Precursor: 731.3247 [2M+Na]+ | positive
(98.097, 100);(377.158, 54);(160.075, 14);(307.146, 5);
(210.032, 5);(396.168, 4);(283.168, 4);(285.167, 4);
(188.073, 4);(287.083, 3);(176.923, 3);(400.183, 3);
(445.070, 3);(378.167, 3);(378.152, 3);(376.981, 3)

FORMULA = C19H22N4O3
PRECURSOR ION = C38H44N8NaO6+
SMILES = COc1ccc2[nH]cc(CC(=O)N3CCCCCC3c3ncon3)c2c1
INSTRUMENT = Bruker timsTOF Pro 2
COLLISION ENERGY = 60 eV
CCS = 249.8
